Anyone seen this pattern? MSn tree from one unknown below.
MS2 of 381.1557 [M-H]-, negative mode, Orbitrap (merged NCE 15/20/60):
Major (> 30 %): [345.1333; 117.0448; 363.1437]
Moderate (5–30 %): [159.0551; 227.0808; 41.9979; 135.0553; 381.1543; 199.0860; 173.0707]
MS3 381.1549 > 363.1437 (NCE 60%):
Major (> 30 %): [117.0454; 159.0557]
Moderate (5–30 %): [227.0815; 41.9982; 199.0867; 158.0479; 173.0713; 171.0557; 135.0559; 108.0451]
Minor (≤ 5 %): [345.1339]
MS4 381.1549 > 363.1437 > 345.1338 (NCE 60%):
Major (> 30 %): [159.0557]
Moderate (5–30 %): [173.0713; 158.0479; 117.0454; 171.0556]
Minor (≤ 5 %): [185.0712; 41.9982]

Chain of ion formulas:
C20H21N4O4- -(H2O)-> C20H19N4O3- -(H2O)-> C20H17N4O2-
Elemental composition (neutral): C20H22N4O4. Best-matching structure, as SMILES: NC(=O)c1ccccc1NC(=O)CCCCC(=O)Nc1ccccc1C(N)=O. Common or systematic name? N,N'-bis(2-carbamoylphenyl)hexanediamide.
